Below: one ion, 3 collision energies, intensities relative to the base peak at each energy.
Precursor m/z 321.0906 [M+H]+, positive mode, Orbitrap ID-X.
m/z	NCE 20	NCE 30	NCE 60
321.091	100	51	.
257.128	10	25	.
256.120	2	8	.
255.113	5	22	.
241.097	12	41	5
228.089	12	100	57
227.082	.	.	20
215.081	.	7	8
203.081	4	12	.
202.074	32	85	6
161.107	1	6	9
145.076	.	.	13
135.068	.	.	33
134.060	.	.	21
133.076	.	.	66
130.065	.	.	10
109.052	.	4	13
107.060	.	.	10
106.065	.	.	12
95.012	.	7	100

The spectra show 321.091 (C15H17N2O4S+) as the strongest signal at low energy, with 95.012 (C5H3O2+) taking its place at high energy.
Formula	C15H16N2O4S
Smiles	O=C(Nc1ccc(N2CCCCS2(=O)=O)cc1)c1ccco1
